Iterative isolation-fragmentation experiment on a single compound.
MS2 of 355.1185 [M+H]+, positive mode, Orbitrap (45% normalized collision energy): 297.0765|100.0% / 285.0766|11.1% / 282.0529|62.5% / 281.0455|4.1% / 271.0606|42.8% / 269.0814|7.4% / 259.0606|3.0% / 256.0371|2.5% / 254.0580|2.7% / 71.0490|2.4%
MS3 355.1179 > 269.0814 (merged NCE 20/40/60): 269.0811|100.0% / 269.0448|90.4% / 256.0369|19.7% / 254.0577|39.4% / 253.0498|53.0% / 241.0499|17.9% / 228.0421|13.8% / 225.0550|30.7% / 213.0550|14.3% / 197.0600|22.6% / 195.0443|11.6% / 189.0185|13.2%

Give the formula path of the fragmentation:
C20H19O6+ -(C4H6O2)-> C16H13O4+
FORMULA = C20H18O6
SMILES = COc1cccc2oc3cc4c(c(O)c3c(=O)c12)C1CCCC(C)(O4)O1
NAME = Chaetoxanthone B
